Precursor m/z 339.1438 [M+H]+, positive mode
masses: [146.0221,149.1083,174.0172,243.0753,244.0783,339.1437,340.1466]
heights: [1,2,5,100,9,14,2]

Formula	C16H17F3N4O
Fragments	243.0753 C11H10F3N2O+; 174.0172 C7H3F3NO+
Smiles	FC(F)(F)c1ccc(C(=O)N2CCCC2c2c(C)n[nH]c2C)nc1
Name	2-[2-(3,5-dimethyl-1H-pyrazol-4-yl)pyrrolidine-1-carbonyl]-5-(trifluoromethyl)pyridine
Instrument	Bruker timsTOF Pro 2
Collision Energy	20 eV
Ccs	180.7
